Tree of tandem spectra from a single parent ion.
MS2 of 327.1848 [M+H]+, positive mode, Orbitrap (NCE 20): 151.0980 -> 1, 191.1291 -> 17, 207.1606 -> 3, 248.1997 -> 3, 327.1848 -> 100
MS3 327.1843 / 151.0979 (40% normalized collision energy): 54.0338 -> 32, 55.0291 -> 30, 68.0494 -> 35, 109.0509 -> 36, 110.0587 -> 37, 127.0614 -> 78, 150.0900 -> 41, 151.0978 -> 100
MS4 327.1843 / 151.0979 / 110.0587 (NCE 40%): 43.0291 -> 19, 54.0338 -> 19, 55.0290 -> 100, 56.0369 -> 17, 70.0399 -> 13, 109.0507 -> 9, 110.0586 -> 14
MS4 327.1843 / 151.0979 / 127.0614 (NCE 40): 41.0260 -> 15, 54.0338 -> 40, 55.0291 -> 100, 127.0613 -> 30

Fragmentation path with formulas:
C15H27N4O2S+, minus C8H16O2S gives C7H11N4+, minus C3H5 gives C4H6N4+
{"formula": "C15H26N4O2S", "smiles": "C(C=C)n1c(CS(C)(=O)=O)nnc1N1CCC(C(C)(C)C)C1"}
